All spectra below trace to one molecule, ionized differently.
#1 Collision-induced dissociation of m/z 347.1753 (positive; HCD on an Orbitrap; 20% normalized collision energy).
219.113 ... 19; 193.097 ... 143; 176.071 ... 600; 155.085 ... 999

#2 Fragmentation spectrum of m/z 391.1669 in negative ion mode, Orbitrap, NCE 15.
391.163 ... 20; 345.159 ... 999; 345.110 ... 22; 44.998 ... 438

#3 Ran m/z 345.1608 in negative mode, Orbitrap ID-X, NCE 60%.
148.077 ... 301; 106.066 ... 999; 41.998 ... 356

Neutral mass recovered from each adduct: 346.1680 from 347.1753 as [M+H]+; 346.1687 from 391.1669 as [M+HCOO]-; 346.1681 from 345.1608 as [M-H]-.
{"formula": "C22H22N2O2", "fragments": "from the [M+H]+ precursor, 193.097 C10H13N2O2+; 176.071 C10H10NO2+; 155.085 C12H11+", "smiles": "c1(C(=O)NC(C)c2cccc3ccccc23)cc(NC(C)=O)ccc1C", "name": "PLpro inhibitor"}
